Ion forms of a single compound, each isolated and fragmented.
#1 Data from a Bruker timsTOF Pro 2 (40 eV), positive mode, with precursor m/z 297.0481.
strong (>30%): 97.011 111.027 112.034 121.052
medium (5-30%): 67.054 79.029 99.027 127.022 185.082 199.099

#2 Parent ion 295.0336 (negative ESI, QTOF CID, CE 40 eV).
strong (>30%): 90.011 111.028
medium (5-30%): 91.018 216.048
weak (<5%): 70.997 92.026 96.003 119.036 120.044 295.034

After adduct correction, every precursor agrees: 296.0408 from 297.0481 as [M+H]+, 296.0409 from 295.0336 as [M-H]-.
Question: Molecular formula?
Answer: C11H12N4O2S2
Question: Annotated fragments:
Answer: from the [M+H]+ precursor, 121.052 C5H5N4+; 112.034 C6H8S+; 111.027 C6H7S+; 99.027 C5H7S+; 97.011 C5H5S+
Question: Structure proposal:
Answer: Cc1cc(S(=O)(=O)Nc2nn(C)cc2C#N)sc1C
Question: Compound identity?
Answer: N-(4-cyano-1-methyl-1H-pyrazol-3-yl)-4,5-dimethylthiophene-2-sulfonamide
